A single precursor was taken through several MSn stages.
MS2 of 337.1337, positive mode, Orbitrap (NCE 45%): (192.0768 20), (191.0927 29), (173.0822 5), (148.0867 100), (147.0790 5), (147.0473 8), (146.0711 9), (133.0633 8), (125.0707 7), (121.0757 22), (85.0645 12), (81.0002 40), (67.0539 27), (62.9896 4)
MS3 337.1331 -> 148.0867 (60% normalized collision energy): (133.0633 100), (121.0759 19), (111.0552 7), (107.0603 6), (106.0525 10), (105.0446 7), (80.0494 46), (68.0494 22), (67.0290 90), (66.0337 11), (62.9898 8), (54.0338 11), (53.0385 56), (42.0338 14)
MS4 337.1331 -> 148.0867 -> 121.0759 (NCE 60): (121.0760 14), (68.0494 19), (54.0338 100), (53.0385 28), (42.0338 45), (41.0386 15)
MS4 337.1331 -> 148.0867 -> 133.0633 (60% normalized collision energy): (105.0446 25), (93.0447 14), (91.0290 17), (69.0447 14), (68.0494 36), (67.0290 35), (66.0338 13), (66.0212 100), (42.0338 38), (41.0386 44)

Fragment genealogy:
C15H21N4O3S+ -(C7H11NO3S)-> C8H10N3+ -(CHN)-> C7H9N2+
C15H21N4O3S+ -(C7H11NO3S)-> C8H10N3+ -(CH3)-> C7H7N3+
Q: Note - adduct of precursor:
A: [M+H]+
Q: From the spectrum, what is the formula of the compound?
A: C15H20N4O3S
Q: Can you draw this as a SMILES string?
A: Cc1cc(C(=O)NC(C)C2(S(C)(=O)=O)CC2)n2nc(C)cc2n1
